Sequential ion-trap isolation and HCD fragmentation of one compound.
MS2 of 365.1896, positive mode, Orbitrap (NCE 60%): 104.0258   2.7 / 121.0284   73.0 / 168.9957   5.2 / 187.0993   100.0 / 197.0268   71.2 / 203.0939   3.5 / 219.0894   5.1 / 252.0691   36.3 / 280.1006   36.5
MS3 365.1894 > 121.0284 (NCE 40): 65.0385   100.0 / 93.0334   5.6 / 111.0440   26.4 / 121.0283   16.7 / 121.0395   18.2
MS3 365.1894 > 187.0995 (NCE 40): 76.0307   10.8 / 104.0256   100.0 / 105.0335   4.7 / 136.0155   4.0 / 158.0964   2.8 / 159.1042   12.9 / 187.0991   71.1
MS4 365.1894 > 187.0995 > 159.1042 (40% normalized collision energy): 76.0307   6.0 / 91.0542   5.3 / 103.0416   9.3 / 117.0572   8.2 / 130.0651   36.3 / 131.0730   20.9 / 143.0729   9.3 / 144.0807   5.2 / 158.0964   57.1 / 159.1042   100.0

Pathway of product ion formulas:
C19H29N2O3S+ -(C7H16NO2S)-> C12H13NO+ -(CO)-> C11H13N+
- What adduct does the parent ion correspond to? [M+H]+
- Based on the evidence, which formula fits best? C19H28N2O3S
- Output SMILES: CCS(=O)(=O)c1ccc(C(=O)N2CCCC2CN2CCCCC2)cc1
